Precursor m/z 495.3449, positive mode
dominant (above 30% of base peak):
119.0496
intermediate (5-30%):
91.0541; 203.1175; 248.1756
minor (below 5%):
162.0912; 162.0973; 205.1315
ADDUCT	[2M+H]+
FORMULA	C14H21N3O
NAME	(3R)-1-{3-[(dimethylamino)methyl]benzoyl}pyrrolidin-3-amine
SMILES	CN(C)Cc1cccc(C(=O)N2CCC(N)C2)c1
INSTRUMENT	Bruker timsTOF Pro 2
COLLISION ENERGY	60 eV
CCS	221.1
